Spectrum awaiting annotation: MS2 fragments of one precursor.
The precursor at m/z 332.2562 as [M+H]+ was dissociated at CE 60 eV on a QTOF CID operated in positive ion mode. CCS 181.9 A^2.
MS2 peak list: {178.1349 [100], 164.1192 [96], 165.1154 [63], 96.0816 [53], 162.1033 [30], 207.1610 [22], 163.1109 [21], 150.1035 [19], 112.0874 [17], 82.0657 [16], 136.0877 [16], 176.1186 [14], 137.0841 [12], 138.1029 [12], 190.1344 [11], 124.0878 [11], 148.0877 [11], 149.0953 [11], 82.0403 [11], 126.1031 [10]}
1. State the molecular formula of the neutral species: C17H29N7
2. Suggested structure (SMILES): CC(C)c1nc(C2CCCCN2Cc2ncnn2C(C)(C)C)n[nH]1
